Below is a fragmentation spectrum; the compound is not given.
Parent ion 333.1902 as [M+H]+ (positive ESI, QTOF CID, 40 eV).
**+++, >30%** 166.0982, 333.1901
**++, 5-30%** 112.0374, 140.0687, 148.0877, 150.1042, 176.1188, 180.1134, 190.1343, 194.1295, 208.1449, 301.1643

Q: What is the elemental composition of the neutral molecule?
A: C15H23F3N4O
Q: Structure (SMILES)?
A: COCc1nc(C)cc(N2CCN(CC(F)(F)F)CC(C)C2)n1
Q: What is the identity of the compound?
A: 1-[2-(methoxymethyl)-6-methylpyrimidin-4-yl]-6-methyl-4-(2,2,2-trifluoroethyl)-1,4-diazepane
